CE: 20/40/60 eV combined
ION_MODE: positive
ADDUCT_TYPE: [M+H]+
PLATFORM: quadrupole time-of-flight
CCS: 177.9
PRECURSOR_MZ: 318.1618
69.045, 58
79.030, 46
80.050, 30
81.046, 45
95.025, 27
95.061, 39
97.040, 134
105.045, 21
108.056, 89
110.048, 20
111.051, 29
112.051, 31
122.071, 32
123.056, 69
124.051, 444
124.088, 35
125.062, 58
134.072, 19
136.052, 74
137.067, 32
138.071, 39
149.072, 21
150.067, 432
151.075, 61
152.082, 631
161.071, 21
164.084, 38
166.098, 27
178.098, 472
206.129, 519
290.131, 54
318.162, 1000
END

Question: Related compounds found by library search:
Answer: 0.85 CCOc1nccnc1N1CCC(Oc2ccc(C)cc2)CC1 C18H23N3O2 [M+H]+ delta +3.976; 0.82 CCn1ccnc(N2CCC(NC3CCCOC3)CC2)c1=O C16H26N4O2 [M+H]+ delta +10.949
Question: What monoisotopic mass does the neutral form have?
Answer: 317.1540
Question: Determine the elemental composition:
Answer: C17H20FN3O2
Question: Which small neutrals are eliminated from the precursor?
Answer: C2H4 (ethylene) to 290.131
Question: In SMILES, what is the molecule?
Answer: CCOc1nccnc1N1CCC(Oc2ccc(F)cc2)CC1
Question: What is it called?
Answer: 2-ethoxy-3-[4-(4-fluorophenoxy)piperidin-1-yl]pyrazine
